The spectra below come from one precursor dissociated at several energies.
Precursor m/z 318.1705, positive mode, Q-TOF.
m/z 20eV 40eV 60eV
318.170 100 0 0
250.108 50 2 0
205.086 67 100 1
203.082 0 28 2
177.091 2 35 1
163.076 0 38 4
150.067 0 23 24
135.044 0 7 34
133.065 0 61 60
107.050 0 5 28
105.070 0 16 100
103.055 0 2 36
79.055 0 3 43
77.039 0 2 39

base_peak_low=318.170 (C18H24NO4+); base_peak_high=105.070 (C8H9+)
Adduct: [M+H]+
Formula: C18H23NO4
Smiles: CC1(C)CC(=O)Oc2ccc(OCC(=O)NC3CCCC3)cc21
